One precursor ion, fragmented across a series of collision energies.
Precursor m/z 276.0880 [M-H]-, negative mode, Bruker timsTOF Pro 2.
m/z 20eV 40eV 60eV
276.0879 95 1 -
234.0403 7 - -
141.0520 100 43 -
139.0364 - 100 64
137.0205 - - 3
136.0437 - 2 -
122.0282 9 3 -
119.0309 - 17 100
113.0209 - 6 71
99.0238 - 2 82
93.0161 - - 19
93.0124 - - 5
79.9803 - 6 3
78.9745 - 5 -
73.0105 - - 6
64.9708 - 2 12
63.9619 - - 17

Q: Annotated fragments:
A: 141.0520 C8H7F2-, 139.0364 C8H5F2-, 113.0209 C6H3F2-, 99.0238 C8H3-, 64.9708 HO2S-, 63.9619 O2S-
Q: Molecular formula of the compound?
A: C12H17F2NO2S
Q: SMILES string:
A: CCCS(=O)(=O)NCC(C)c1ccc(F)c(F)c1
